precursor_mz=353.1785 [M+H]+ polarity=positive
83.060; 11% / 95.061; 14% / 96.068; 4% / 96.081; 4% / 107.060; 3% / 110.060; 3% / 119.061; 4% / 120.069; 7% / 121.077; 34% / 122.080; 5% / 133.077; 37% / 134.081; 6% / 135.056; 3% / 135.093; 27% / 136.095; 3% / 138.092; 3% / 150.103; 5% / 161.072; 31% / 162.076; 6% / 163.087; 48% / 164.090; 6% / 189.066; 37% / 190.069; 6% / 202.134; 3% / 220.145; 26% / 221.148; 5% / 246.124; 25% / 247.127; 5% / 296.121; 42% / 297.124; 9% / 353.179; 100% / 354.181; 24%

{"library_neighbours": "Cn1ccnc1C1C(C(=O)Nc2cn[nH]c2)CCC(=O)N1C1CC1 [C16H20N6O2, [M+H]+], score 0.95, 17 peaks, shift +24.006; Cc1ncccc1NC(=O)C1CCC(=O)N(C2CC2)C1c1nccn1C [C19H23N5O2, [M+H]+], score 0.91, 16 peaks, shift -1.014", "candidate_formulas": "C17H22F2N4O2 (+0.4 ppm), C11H24F4N4O4 (-6.1 ppm), C9H23F3N6O5 (+8.6 ppm); 51 CHNOPSFCl formulas within 10 ppm", "formula": "C17H22F2N4O2", "groups": "amide, lactam, imidazole", "smiles": "Cn1ccnc1C1C(C(=O)NC2CC(F)(F)C2)CCC(=O)N1C1CC1", "instrument": "Bruker timsTOF Pro 2", "collision_energy": "20/40/60 eV combined", "ccs": "182.9"}
